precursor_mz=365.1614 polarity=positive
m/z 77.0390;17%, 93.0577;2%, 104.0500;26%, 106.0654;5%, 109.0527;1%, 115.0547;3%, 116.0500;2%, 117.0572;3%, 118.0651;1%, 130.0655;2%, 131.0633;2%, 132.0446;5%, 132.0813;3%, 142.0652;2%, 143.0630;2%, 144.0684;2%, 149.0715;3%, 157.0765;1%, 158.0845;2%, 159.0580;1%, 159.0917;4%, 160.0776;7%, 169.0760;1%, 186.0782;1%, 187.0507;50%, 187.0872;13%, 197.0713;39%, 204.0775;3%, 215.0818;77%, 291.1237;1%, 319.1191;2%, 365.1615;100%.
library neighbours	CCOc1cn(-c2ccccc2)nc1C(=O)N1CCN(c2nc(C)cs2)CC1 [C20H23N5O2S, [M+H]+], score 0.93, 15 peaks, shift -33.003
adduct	[M+H]+
candidate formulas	C17H21FN4O4 (-1.5 ppm), C20H20N4O3 (+1.6 ppm), C13H17FN10O2 (+5.8 ppm), C17H21F5N2O (-9.0 ppm), C10H24N10OS2 (-9.5 ppm); 83 CHNOPSFCl formulas within 10 ppm
formula	C20H20N4O3
fragments	215.0818 C12H11N2O2+; 197.0713 C12H9N2O+; 187.0507 C10H7N2O2+
rdbe	13
groups	amide; benzene ring; pyridine; pyrazole
name	4-ethoxy-3-{7-methyl-1H,2H,3H-pyrido[2,3-b][1,4]oxazine-1-carbonyl}-1-phenyl-1H-pyrazole
smiles	c1ccccc1-n1cc(OCC)c(C(=O)N2CCOc3ncc(C)cc32)n1
instrument	Bruker timsTOF Pro 2
collision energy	20/40/60 eV combined
ccs	194.2
